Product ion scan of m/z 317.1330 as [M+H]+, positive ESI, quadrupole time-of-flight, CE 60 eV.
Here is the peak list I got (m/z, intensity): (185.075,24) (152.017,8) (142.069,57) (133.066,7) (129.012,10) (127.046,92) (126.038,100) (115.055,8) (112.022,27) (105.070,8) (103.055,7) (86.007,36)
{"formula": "C17H20N2O2S", "smiles": "CC(C)(C)c1ncsc1C(=O)NC1c2ccccc2CC1O"}
